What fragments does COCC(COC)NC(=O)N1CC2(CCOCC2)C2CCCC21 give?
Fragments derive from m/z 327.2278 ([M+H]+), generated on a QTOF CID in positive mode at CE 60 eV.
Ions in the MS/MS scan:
**30-100%** 77.0394 79.0549 91.0550 93.0706 105.0706 107.0863 121.1021
**5-30%** 81.0704 83.0498 95.0862 117.0710 119.0867 131.0819 133.1021 143.0825 151.1126
Collision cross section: 178.5
